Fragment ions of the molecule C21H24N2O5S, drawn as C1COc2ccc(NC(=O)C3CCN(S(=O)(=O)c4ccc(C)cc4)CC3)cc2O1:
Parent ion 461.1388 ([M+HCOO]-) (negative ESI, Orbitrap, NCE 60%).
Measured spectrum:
SMALL PEAKS (<5%): [63.9619 [O2S-] 149.0110 [C7H3NO3-]]
MID-SIZE PEAKS (5-30%): [44.9976 106.0655 [C7H8N-] 122.0241 [C6H4NO2-] 155.0163 [C7H7O2S-]]
BIG PEAKS (>30%): [170.0271 [C7H8NO2S-]]
